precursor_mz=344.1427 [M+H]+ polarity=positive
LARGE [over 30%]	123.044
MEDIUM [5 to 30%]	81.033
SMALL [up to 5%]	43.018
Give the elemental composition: C18H21N3O2S. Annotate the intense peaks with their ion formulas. 123.044 C7H7O2+, 81.033 C5H5O+, 43.018 C2H3O+. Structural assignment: N(CC(c1cccs1)n1nc(C)cc1C)C(=O)c1cc(C)oc1C. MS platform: Orbitrap ID-X. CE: NCE 60.
